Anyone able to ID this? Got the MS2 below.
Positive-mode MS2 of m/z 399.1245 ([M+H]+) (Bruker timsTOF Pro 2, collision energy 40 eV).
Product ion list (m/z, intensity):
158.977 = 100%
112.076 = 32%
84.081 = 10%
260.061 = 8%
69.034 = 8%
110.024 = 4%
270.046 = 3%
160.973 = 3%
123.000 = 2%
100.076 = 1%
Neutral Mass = 398.1164
Precursor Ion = C19H25Cl2N2O3+
Fragments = 158.977 C7H5Cl2+, 112.076 C6H10NO+, 84.081 C5H10N+
Diagnostic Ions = 84.081 = tetrahydropyridinium (piperidine type)
Formula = C19H24Cl2N2O3
Rdbe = 8
Groups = amide; lactam; benzene ring; piperidine; aryl chloride
Smiles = CC1CC(=O)NC(C(=O)N2CCC(OCc3ccc(Cl)c(Cl)c3)CC2)C1
Name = (4S,6S)-6-{4-[(3,4-dichlorophenyl)methoxy]piperidine-1-carbonyl}-4-methylpiperidin-2-one
